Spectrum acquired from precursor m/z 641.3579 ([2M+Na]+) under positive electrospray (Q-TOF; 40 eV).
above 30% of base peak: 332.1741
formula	C19H23N3O
smiles	CCc1nn(Cc2c(C)cc(C)cc2C)c(=O)c(C#N)c1CC
